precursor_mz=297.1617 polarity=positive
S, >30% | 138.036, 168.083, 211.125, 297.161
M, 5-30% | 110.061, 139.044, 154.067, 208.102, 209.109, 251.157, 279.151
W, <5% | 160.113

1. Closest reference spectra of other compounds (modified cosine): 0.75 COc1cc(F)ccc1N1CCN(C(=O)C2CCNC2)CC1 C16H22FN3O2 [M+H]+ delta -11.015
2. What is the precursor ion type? [M+H]+
3. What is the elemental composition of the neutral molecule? C15H21FN2O3
4. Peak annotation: 251.157 C14H20FN2O+; 211.125 C11H16FN2O+; 209.109 C11H14FN2O+; 168.083 C9H11FNO+; 138.036 C7H5FNO+
5. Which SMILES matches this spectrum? COc1cccc(F)c1N1CCN(C(=O)C(C)(C)O)CC1
6. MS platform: Bruker timsTOF Pro 2
7. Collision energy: stepped 20/40/60 eV
